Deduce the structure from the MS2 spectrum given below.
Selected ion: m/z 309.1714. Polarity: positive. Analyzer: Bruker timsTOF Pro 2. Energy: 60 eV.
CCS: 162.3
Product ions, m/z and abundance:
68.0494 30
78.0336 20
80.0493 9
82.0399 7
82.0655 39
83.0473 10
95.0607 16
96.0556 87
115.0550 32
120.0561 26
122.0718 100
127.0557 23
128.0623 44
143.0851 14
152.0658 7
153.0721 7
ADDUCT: [M+H]+
NEUTRAL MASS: 308.1637
PRECURSOR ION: C18H21N4O+
FRAGMENTS: 128.0623 C10H8+; 127.0557 C10H7+; 122.0718 C6H8N3+; 120.0561 C6H6N3+; 115.0550 C9H7+; 96.0556 C4H6N3+; 82.0655 C5H8N+; 68.0494 C4H6N+
FORMULA: C18H20N4O
RDBE: 11
GROUPS: secondary amine; benzene ring
SMILES: c1ccc2cc(OCCNC3CCc4ncnn4C3)ccc2c1
NAME: N-[2-(naphthalen-2-yloxy)ethyl]-5H,6H,7H,8H-[1,2,4]triazolo[1,5-a]pyridin-6-amine
